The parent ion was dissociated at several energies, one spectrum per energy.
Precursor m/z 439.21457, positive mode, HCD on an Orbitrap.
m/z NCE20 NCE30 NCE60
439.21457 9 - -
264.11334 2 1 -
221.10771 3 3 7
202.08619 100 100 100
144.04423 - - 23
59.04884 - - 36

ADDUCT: [M+H]+
FRAGMENTS: 202.08619 C12H12NO2+, 144.04423 C9H6NO+, 59.04884 C3H7O+
FORMULA: C27H26N4O2
SMILES: COCCn1cc(C(=O)NC(Cc2ccccc2)c2nc3ccccc3[nH]2)c2ccccc21
